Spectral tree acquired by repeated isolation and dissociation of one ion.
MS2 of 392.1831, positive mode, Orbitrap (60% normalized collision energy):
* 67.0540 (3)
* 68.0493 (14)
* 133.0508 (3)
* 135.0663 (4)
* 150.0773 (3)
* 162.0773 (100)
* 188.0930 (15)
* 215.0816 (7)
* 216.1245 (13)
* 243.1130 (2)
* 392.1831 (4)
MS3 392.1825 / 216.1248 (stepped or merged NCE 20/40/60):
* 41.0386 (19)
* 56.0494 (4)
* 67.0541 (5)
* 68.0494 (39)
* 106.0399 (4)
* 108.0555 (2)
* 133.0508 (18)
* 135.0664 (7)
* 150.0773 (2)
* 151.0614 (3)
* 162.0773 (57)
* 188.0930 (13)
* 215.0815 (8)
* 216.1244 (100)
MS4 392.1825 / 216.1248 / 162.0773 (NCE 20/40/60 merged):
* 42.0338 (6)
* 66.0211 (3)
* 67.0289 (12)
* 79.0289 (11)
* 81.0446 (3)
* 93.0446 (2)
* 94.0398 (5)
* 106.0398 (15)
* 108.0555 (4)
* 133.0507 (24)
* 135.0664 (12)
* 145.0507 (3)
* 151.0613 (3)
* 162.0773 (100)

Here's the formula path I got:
C20H22N7O2+, minus C9H8N2O2 gives C11H14N5+, minus C4H6 gives C7H8N5+
What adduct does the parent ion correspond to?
[M+H]+
Chemical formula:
C20H21N7O2
Give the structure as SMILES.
Cn1cnc2ncnc(N3CCC(N4CC(=O)N(c5ccccc5)C4=O)CC3)c21
